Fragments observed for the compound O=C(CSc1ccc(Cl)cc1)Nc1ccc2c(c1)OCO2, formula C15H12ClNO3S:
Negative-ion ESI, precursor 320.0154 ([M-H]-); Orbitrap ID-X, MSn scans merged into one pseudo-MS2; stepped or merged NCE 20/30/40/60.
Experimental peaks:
[70.9954]=6;[71.9675]=5 [C2OS-];[106.9961]=2 [C6H3S-];[111.0005]=4 [C6H4Cl-];[121.0116]=3 [C7H5S-];[137.0064]=3;[142.9724]=100 [C6H4ClS-];[156.9880]=95 [C7H6ClS-];[165.0013]=3 [C8H5O2S-];[182.9672]=13 [C8H4ClOS-];[192.9957]=8 [C9H5O3S-];[217.0296]=3;[218.0375]=2;[232.0144]=4;[246.0321]=3;[320.0145]=41 [C15H11ClNO3S-]
